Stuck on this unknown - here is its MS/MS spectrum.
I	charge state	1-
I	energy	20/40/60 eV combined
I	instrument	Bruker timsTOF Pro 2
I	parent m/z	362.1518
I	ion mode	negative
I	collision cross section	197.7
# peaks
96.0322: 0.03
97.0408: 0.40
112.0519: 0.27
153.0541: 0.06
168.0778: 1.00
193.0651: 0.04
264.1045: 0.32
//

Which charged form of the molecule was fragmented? [M-H]-. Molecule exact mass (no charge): 363.1583. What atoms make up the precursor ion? C21H20N3O3-. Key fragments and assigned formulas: 264.1045 C17H14NO2-, 193.0651 C14H9O-, 168.0778 C7H10N3O2-, 97.0408 C4H5N2O-. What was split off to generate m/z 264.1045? C4H6N2O. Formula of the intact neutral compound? C21H21N3O3. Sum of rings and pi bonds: 13. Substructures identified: amide, benzene ring. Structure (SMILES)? Cc1cc(NC(=O)CN(C)C(=O)Cc2ccc(-c3ccccc3)cc2)no1.
